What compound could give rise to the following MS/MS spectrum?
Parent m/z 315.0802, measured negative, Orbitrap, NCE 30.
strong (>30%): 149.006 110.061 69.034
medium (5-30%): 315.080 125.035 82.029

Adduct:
[M-H]-
Formula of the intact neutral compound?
C16H16N2O3S
IHD?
10
Connectivity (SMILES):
O=C(Cc1c(C)noc1C)NCc1cc(-c2ccco2)cs1
